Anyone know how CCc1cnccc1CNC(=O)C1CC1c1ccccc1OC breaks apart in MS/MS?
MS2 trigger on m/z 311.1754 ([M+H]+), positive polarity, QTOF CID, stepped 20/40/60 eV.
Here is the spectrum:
m/z 91.0550 (I 9) [C7H7+]; m/z 93.0580 (I 7) [C6H7N+]; m/z 106.0657 (I 6) [C7H8N+]; m/z 107.0601 (I 7) [C6H7N2+]; m/z 108.0814 (I 7) [C7H10N+]; m/z 115.0547 (I 5) [C9H7+]; m/z 117.0660 (I 3); m/z 118.0658 (I 7) [C8H8N+];
m/z 120.0810 (I 24) [C8H10N+]; m/z 131.0498 (I 5) [C9H7O+]; m/z 132.0576 (I 4) [C9H8O+]; m/z 135.0921 (I 13) [C8H11N2+]; m/z 147.0807 (I 8) [C10H11O+]; m/z 160.0525 (I 10) [C10H8O2+]; m/z 175.0762 (I 4) [C11H11O2+]; m/z 311.1772 (I 100) [C19H23N2O2+]
Ion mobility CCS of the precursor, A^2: 183.7
